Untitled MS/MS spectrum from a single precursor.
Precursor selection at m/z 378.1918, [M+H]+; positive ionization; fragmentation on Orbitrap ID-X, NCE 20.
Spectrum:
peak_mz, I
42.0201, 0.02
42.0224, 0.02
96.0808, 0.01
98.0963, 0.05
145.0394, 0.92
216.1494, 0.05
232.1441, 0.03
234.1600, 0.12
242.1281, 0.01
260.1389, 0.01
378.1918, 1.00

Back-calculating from [M+H]+, 378.1918 - 1.0073 yields a neutral mass of 377.1845 Da.
32 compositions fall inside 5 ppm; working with C21H23N5O2 (-1.7 ppm; RDBE 13).
Formulas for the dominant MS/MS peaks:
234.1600 C13H20N3O+, loss of C8H4N2O
216.1494 C13H18N3+, loss of C8H6N2O2
145.0394 C8H5N2O+, loss of C13H19N3O
98.0963 C6H12N+, loss of C15H12N4O2
Fragments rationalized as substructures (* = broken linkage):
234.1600 *N1CCC(Cn2nc3c(cc2=O)CCC3)CC1
145.0394 *C(=O)c1ccc2nc[nH]c2c1
98.0963 *CC1CCN(*)CC1
These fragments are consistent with 2-{[1-(1H-1,3-benzodiazole-5-carbonyl)piperidin-4-yl]methyl}-2H,3H,5H,6H,7H-cyclopenta[c]pyridazin-3-one, C21H23N5O2 (O=C(c1ccc2nc[nH]c2c1)N1CCC(Cn2nc3c(cc2=O)CCC3)CC1).
